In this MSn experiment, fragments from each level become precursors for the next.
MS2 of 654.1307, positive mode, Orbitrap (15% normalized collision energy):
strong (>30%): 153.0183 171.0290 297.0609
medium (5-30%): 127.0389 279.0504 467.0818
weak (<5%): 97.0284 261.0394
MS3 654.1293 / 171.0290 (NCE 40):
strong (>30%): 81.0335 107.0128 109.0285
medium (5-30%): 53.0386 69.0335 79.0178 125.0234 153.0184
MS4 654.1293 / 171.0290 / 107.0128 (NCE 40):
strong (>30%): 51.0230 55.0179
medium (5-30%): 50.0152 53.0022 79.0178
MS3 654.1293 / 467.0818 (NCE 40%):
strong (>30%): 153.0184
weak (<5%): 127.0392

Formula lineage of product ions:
C27H28NO18+, minus C20H21NO13 gives C7H7O5+, minus CH4O3 gives C6H3O2+
C27H28NO18+, minus C7H9NO5 gives C20H19O13+
adduct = [M+NH4]+
formula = C27H24O18
np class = Shikimates and Phenylpropanoids / Phenolic acids (C6-C1)
smiles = O=C(OCC1OC(OC(=O)c2cc(O)c(O)c(O)c2)C(O)C(OC(=O)c2cc(O)c(O)c(O)c2)C1O)c1cc(O)c(O)c(O)c1
name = 1,3,6-Tris-o-(3,4,5-trihydroxybenzoyl)hexopyranose
reported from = Euphorbia lunulata, Euphorbia fischeriana and 1 more
